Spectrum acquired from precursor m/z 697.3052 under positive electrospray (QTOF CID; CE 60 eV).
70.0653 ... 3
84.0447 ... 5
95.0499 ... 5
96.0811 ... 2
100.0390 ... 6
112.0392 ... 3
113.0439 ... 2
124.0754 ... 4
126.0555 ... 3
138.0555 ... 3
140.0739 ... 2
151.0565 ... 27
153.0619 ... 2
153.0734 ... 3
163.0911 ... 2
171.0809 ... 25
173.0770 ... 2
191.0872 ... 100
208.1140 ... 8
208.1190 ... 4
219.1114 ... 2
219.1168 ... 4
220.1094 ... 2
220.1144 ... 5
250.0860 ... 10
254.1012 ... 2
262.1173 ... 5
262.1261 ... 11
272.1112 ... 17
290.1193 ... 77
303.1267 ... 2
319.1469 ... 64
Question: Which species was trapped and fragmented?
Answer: [2M+H]+
Question: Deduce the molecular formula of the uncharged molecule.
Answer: C18H21FN2O4
Question: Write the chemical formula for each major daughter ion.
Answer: 250.0860 C16H12NO2+, 191.0872 C12H12FO+, 100.0390 C4H6NO2+
Question: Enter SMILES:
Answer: c12c(CCNC(=O)C3CC(=O)N(C4CC4)C3)cc(F)cc1COCO2
